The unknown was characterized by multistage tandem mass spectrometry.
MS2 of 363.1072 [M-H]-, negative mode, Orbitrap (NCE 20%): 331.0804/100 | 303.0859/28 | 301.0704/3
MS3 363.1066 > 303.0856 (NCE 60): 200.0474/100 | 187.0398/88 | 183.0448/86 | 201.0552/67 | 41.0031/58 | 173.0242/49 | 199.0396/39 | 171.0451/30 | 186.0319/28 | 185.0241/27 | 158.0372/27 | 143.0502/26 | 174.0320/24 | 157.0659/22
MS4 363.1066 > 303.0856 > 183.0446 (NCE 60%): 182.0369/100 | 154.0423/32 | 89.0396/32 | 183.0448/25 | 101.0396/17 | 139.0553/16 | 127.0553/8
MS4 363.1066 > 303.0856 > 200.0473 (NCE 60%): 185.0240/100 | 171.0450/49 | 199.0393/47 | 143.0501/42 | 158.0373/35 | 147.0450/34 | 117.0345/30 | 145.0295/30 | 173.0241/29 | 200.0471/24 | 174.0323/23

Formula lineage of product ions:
C18H19O8- -(C2H4O2)-> C16H15O6- -(C4H8O4)-> C12H7O2-
C18H19O8- -(C2H4O2)-> C16H15O6- -(C4H7O3)-> C12H8O3-
Which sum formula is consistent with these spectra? C18H20O8
What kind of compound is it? Benzenoids > Indanes > Indanones
Give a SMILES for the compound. COC(=O)CC1CC2(C(=O)c3c(O)cccc3C2(O)C(=O)OC)C(C)O1
